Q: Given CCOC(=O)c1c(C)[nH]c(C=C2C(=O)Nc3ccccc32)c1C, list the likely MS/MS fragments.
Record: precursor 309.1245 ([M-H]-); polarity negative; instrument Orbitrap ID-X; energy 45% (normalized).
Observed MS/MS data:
Peak m/z | int
41.998 | 42
235.087 | 14
236.094 | 22
237.103 | 100
309.123 | 12
